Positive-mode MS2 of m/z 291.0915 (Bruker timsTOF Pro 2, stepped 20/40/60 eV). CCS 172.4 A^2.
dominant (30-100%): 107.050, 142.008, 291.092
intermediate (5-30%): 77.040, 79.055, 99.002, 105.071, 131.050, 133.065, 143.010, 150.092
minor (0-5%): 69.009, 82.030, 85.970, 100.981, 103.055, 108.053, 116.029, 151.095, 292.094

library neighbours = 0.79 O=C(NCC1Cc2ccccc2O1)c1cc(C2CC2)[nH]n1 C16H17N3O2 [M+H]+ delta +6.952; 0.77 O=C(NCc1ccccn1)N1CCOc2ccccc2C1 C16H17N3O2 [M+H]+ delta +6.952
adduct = [M+H]+
formula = C13H14N4O2S
groups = urea, benzene ring
smiles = c1cccc(OC2CN(C(=O)Nc3nnc(C)s3)C2)c1
